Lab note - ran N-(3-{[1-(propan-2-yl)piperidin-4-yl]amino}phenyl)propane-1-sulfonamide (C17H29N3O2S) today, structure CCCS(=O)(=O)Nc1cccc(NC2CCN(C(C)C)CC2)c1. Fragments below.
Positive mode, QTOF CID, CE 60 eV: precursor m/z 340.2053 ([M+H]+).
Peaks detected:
[233.1897=4;161.1069=4 C10H13N2+;145.0770=8 C9H9N2+;135.0928=16 C8H11N2+;134.0840=10 C8H10N2+;133.0766=15 C8H9N2+;126.1288=51 C8H16N+;110.0973=8 C7H12N+;108.0689=24 C6H8N2+;84.0815=100 C5H10N+;83.0731=4 C5H9N+;82.0654=23 C5H8N+;72.0813=10 C4H10N+;70.0659=3 C4H8N+;68.0496=9 C4H6N+;67.0547=7 C5H7+]
CCS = 178.2
